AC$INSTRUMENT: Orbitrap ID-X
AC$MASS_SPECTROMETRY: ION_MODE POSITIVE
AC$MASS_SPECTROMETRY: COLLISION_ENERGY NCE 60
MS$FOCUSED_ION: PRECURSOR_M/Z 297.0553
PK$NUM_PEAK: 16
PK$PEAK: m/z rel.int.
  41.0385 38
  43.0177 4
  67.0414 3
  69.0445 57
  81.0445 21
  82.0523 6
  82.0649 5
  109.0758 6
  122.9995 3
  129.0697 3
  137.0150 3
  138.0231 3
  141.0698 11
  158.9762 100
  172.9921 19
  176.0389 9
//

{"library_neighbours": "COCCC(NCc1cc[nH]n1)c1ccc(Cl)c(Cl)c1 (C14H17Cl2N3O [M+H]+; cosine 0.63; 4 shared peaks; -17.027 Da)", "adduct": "[M+H]+", "formula": "C14H14Cl2N2O", "fragments": "176.0389 C11H9Cl+; 172.9921 C8H7Cl2+; 158.9762 C7H5Cl2+; 109.0758 C6H9N2+; 82.0523 C4H6N2+; 81.0445 C4H5N2+; 69.0445 C3H5N2+; 41.0385 C3H5+", "class": "Benzene and substituted derivatives / Benzylethers", "np_class": "Alkaloids; Histidine alkaloids; Imidazole alkaloids", "name": "Enilconazole", "smiles": "C=CCOC(Cn1ccnc1)c1ccc(Cl)cc1Cl", "reported_from": "Ganoderma lucidum"}
